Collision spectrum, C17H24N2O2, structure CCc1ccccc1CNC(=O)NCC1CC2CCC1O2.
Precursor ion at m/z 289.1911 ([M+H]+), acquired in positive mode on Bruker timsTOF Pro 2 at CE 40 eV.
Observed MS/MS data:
77.0392 18 C6H5+
91.0549 40 C7H7+
93.0707 50 C7H9+
110.0972 29 C7H12N+
111.0816 11 C7H11O+
117.0706 21 C9H9+
119.0864 100 C9H11+
128.1082 8 C7H14NO+
